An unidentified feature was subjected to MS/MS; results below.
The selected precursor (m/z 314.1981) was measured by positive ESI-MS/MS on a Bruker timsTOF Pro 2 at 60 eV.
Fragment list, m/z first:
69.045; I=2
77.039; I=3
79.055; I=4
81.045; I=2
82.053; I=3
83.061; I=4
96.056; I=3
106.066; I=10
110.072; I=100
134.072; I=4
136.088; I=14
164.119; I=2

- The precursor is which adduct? [M+H]+
- What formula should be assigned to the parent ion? C17H24N5O+
- Formula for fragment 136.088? C7H10N3+
- Give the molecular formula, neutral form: C17H23N5O
- SMILES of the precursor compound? Cc1ccc(C(=O)NC2CCN(c3nccn3C)CC2)nc1C
